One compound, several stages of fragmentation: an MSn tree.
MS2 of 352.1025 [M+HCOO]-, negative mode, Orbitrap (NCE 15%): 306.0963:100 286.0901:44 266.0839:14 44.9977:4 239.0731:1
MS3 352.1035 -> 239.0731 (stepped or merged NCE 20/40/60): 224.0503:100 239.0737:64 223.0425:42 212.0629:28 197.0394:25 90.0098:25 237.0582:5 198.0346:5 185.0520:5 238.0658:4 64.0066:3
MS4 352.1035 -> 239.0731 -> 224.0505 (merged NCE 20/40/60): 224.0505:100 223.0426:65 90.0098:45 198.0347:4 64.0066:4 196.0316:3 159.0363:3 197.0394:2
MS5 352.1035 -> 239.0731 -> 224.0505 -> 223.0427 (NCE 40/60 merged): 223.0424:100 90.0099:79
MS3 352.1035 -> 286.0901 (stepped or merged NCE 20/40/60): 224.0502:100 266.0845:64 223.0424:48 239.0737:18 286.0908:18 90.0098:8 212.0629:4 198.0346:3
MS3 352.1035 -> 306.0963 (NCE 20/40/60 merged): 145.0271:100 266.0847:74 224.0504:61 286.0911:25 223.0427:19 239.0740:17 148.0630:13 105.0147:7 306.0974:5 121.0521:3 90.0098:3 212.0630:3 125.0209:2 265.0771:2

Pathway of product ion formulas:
C15H13F3N5O2- -(CH3FO2)-> C14H10F2N5-
C15H13F3N5O2- -(CH2O2)-> C14H11F3N5-
formula: C14H12F3N5
smiles: c12ncnc(NCCc3ccc(F)c(F)c3F)c1cnn2C
name: 1-methyl-N-[2-(2,3,4-trifluorophenyl)ethyl]-1H-pyrazolo[3,4-d]pyrimidin-4-amine
